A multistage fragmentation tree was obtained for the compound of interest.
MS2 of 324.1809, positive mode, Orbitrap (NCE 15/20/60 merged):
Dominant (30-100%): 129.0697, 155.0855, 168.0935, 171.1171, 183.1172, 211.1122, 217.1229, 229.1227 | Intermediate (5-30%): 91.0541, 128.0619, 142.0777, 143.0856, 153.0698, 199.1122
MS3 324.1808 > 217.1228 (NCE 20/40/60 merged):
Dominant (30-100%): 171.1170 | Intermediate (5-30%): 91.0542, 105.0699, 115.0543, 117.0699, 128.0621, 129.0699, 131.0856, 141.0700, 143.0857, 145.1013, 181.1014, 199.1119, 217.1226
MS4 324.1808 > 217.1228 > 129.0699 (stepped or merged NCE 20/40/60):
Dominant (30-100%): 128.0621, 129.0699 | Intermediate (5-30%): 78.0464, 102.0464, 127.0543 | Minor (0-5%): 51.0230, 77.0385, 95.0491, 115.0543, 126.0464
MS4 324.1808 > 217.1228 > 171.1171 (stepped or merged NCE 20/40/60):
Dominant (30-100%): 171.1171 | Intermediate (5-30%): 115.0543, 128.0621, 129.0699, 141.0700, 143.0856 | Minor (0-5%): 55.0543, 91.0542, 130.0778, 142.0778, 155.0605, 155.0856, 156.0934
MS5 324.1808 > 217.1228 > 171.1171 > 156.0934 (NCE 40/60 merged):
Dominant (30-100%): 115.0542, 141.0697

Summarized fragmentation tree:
C17H26NO5+ -(C3H9NO3)-> C14H17O2+ -(CH2O2)-> C13H15+ -(CH3)-> C12H12+
- Which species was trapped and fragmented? [M+NH4]+
- Which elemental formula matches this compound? C17H22O5
- Putative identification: Perymeniolide
- Proposed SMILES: C=C1C(=O)OC2C=C(COC(C)=O)CCC=C(CO)CCC12
- Literature-reported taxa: Perymenium mendezii, Dicoma tomentosa, Dicoma schinzii, Dicoma capensis
